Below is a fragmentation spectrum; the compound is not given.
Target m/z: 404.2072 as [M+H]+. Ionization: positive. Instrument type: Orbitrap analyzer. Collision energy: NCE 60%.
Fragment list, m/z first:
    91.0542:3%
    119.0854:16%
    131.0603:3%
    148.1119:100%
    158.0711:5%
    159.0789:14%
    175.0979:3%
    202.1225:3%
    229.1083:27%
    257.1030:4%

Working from [M+H]+: M = 404.2072 - 1.0073 = 403.1999 Da.
Of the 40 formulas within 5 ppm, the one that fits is C23H25N5O2 (-2.2 ppm, RDBE 14).
How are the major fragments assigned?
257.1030 C13H13N4O2+, loss of C10H13N
229.1083 C12H13N4O+, loss of C11H13NO
159.0789 C9H9N3+, loss of C14H17N2O2
158.0711 C9H8N3+, loss of C14H18N2O2
148.1119 C10H14N+, loss of C13H12N4O2
119.0854 C9H11+, loss of C14H15N5O2
These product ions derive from C1(=O)CC(C(=O)NCc2ccnc(-n3ccnc3)c2)CN1c1c(C)cc(C)cc1C, molecular formula C23H25N5O2.
